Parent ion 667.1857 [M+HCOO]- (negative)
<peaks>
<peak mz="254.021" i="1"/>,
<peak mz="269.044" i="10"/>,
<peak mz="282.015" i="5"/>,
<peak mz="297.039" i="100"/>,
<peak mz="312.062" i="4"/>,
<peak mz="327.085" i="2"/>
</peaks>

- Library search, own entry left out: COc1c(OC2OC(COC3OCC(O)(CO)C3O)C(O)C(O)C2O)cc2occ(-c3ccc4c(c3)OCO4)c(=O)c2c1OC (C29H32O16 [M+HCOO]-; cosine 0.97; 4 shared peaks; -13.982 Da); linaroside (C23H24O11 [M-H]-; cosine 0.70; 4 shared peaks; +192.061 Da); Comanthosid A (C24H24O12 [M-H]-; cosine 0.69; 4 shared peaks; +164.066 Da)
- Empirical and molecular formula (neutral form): C29H34O15
- Which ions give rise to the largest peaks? 312.062 C17H12O6-
- Predicted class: Isoflavonoids / Isoflavonoid O-glycosides
- Write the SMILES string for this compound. COc1ccc(-c2coc3c(OC)c(OC)cc(OC4OC(CO)C(O)C(O)C4OC4OCC(O)C(O)C4O)c3c2=O)cc1
- Instrument: Orbitrap ID-X
- CE: NCE 60
